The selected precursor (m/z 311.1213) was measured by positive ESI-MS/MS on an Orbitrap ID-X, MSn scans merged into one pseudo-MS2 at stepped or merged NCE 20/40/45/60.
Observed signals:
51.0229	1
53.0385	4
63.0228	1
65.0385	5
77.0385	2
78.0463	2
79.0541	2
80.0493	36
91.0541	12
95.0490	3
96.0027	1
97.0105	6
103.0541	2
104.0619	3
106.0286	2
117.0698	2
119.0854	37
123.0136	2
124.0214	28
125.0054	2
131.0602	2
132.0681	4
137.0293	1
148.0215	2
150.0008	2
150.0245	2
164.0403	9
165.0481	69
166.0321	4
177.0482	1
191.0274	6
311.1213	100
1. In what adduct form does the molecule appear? [M+H]+
2. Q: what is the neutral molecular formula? C18H18N2OS
3. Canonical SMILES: Cc1ccc(CC(=O)Nc2ccc3sc(C)nc3c2)c(C)c1
